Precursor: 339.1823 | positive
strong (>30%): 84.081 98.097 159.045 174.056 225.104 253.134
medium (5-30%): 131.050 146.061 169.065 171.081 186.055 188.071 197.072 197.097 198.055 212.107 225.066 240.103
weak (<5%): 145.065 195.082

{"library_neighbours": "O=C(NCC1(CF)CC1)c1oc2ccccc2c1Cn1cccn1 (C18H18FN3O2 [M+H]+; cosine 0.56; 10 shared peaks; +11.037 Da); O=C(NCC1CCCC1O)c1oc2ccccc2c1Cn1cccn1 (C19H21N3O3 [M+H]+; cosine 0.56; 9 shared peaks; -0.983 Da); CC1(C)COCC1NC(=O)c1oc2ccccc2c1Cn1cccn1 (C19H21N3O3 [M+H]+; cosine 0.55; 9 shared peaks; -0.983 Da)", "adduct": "[M+H]+", "formula": "C19H22N4O2", "groups": "amide; primary amine; benzene ring; furan; pyrazole", "smiles": "C1(CN)(N(C)C(=O)c2oc3ccccc3c2Cn2cccn2)CCC1", "name": "N-[1-(aminomethyl)cyclobutyl]-N-methyl-3-[(1H-pyrazol-1-yl)methyl]-1-benzofuran-2-carboxamide", "instrument": "Bruker timsTOF Pro 2", "collision_energy": "40 eV", "ccs": "178.7"}
